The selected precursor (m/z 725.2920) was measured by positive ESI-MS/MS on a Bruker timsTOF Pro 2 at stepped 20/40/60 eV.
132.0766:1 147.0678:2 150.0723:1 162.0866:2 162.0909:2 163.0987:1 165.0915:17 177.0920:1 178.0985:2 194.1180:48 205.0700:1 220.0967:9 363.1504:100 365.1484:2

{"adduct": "[2M+H]+", "formula": "C19H20F2N2O3", "name": "N-[(3,5-difluorophenyl)methyl]-6,7-dimethoxy-1,2,3,4-tetrahydroisoquinoline-2-carboxamide", "smiles": "COc1cc2c(cc1OC)CN(C(=O)NCc1cc(F)cc(F)c1)CC2"}
